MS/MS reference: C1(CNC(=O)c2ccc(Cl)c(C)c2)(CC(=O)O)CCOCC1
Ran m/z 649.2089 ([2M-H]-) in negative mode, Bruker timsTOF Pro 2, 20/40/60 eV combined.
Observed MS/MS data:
Low: m/z 125.016 [C7H6Cl-], 306.090 [C16H17ClNO3-]
Mid: m/z 280.111 [C15H19ClNO2-]
High: m/z 324.101 [C16H19ClNO4-]
